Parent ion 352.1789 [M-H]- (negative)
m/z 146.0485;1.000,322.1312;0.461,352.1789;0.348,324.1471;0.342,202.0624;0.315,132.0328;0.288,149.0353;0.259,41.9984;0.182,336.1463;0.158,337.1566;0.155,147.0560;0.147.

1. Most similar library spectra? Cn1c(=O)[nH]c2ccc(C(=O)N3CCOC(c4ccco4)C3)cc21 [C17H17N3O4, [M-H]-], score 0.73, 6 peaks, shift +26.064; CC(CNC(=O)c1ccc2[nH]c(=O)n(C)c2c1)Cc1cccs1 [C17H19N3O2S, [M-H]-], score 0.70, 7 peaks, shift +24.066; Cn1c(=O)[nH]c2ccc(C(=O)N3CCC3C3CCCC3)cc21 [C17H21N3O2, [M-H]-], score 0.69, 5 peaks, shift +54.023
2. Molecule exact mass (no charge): 353.1852
3. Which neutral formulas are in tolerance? C17H28N3O3P (-1.8 ppm), C18H28ClN3O2 (-2.3 ppm), C19H23N5O2 (+2.8 ppm), C19H31NOS2 (+4.2 ppm); 17 CHNOPSFCl formulas within 5 ppm
4. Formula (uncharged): C19H23N5O2
5. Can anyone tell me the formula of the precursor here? C19H22N5O2-
6. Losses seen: CH3 (a methyl radical) to 337.1566, C2H4 (ethylene) to 324.1471
7. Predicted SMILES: CCn1cc(C2CCN(C(=O)c3ccc4[nH]c(=O)n(C)c4c3)CC2)cn1
8. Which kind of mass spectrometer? Orbitrap ID-X
9. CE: NCE 60%
